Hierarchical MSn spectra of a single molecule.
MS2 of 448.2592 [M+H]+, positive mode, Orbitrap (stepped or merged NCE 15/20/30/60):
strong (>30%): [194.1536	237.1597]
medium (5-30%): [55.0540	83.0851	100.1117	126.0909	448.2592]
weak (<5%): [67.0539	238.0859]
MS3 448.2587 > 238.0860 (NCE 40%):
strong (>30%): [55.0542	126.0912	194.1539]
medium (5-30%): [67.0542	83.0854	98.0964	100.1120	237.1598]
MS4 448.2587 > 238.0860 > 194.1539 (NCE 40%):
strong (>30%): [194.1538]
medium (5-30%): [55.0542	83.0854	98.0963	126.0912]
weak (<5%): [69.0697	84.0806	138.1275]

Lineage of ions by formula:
C27H34N3O3+ -(C12H22N2O)-> C15H12NO2+
Suggest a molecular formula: C27H33N3O3
Canonical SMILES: CC1CCN(C(=O)C2CCN(C(=O)Nc3cccc(-c4ccc5c(c4)CCO5)c3)CC2)CC1
